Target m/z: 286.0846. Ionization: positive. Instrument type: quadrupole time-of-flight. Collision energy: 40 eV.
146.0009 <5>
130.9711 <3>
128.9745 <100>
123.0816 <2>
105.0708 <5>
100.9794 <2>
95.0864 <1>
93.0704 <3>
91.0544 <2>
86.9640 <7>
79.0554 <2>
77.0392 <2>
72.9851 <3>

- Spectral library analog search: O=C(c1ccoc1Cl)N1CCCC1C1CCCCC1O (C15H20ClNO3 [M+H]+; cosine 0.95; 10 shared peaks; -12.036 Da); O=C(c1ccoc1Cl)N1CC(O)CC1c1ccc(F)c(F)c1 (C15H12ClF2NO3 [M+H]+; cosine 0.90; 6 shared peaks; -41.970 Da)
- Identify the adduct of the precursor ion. [M+H]+
- Elemental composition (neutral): C13H16ClNO4
- What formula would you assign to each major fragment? 146.0009 C5H5ClNO2+, 128.9745 C5H2ClO2+, 105.0708 C8H9+
- Rings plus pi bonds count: 6
- Translate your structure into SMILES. Clc1occc1C(=O)NC1CC(O)C12CCOCC2
